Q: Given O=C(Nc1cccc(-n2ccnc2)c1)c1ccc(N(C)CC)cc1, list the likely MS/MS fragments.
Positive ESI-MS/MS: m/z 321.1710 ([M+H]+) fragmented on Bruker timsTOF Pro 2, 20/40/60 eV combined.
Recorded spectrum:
High: m/z 321.1715 [C19H21N4O+] 134.0605 [C8H8NO+]
Mid: m/z 291.1245 [C17H15N4O+] 162.0918 [C10H12NO+] 186.0671 [C10H8N3O+] 132.0450 [C8H6NO+] 159.0800 106.0656 [C7H8N+] 161.0710 [C9H9N2O+] 148.0760 [C9H10NO+] 79.0547 [C6H7+]
Low: m/z 132.0685 [C8H8N2+]
CCS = 192.0
